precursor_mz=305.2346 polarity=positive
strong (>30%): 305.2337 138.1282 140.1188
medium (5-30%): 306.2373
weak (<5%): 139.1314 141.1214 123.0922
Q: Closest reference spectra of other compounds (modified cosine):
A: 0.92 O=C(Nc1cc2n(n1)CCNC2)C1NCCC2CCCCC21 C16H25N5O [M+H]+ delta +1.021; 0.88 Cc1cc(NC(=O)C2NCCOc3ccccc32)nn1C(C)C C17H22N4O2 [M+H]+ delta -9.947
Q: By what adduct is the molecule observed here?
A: [M+H]+
Q: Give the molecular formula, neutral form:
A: C17H28N4O
Q: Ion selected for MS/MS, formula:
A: C17H29N4O+
Q: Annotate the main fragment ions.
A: 140.1188 C7H14N3+; 138.1282 C9H16N+; 123.0922 C7H11N2+
Q: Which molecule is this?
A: N-[2-(1,5-dimethyl-1H-pyrazol-3-yl)ethyl]-decahydroisoquinoline-1-carboxamide
Q: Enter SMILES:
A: Cn1nc(CCNC(=O)C2NCCC3CCCCC32)cc1C
Q: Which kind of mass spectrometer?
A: Bruker timsTOF Pro 2
Q: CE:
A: 20 eV
Q: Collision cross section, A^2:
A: 175.8
